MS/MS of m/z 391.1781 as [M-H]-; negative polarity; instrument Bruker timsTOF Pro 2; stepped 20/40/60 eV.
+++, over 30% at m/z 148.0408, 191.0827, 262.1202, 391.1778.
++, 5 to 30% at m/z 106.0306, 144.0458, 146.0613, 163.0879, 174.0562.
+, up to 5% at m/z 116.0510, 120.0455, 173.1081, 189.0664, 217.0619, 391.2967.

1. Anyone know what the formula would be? C22H24N4O3
2. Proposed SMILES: CCN(Cc1ccc2[nH]ccc2c1)C(=O)NC(C)c1ccc2c(c1)NC(=O)CO2
